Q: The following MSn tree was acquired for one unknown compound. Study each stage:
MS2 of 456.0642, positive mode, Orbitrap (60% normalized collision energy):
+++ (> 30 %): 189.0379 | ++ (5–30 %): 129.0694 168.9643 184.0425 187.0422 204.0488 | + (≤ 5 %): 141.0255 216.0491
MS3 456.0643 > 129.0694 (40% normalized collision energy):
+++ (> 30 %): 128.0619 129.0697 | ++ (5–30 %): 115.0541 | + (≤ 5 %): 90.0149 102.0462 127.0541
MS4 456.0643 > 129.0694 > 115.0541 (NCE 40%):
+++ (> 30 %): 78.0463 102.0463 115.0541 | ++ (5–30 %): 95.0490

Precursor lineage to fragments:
C18H18BrF3N5O+ -(C8H9BrF3N5O)-> C10H9+ -(CH2)-> C9H7+
{"adduct": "[M+H]+", "formula": "C18H17BrF3N5O", "smiles": "O1CCC(CNc2ccc3nnc(C(F)(F)F)n3n2)(c2cccc(Br)c2)CC1"}
